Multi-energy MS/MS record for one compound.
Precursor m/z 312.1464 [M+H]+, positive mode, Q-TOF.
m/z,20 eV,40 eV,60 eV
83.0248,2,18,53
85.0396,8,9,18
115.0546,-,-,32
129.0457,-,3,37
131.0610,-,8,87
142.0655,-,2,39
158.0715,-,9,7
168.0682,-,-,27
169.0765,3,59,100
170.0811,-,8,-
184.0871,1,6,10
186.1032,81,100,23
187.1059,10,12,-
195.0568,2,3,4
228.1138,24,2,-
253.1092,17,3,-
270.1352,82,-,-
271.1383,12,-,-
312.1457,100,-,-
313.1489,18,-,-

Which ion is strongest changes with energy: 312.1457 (C16H18N5O2+) at the low end, 169.0765 (C11H9N2+) at the high end.
Annotate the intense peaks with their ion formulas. 270.1352 C14H16N5O+, 253.1092 C14H13N4O+, 228.1138 C13H14N3O+, 186.1032 C11H12N3+, 169.0765 C11H9N2+, 168.0682 C11H8N2+, 142.0655 C10H8N+, 131.0610 C8H7N2+. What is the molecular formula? C16H17N5O2. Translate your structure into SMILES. CC(=O)NC1(c2nc(C)no2)CCN(c2ccc(C#N)cc2)C1.
